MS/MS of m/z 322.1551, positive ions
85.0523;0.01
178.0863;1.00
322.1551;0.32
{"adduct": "[M+H]+", "formula": "C19H19N3O2", "precursor_ion": "C19H20N3O2+", "smiles": "c1(-c2cnn(CCNC(=O)COc3ccccc3)c2)ccccc1", "instrument": "Orbitrap ID-X", "collision_energy": "NCE 20"}
